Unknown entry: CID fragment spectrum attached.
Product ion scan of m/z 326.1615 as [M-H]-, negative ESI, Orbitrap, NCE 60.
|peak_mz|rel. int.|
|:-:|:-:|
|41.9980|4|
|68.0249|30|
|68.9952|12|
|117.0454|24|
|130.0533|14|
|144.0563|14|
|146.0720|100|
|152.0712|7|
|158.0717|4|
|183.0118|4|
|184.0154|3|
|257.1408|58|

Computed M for [M-H]-: 326.1615 + 1.0073 = 327.1688
5 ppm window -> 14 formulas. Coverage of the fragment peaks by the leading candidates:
C12H22ClN9 +0.3 ppm, 89%
C17H21N5O2 -2.3 ppm, 93%
C9H23ClFN9O -3.2 ppm, 40%
No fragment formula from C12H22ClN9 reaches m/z 41.9980, yet C17H21N5O2 explains it as CNO-.
Top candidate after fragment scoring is C17H21N5O2 at -2.3 ppm with RDBE 10.
Main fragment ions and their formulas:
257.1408 C14H17N4O-, loss of C3H3NO
158.0717 C9H8N3-, loss of C8H12N2O2
152.0712 C8H10NO2-, loss of C9H10N4
146.0720 C8H8N3-, loss of C9H12N2O2
144.0563 C8H6N3-, loss of C9H14N2O2
68.0249 C2H2N3-, loss of C15H18N2O2
41.9980 CNO-, loss of C16H20N4O; cyanate
Likely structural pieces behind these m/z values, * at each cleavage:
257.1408 *CCCC(*)C(=O)NCc1cccc(-n2cncn2)c1
158.0717 *Cc1cccc(-n2cncn2)c1
152.0712 *C(=O)C1CCCCN1C(C)=O
146.0720 *c1cccc(-n2cncn2)c1
We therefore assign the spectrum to CC(=O)N1CCCCC1C(=O)NCc1cccc(-n2cncn2)c1, a compound of formula C17H21N5O2.
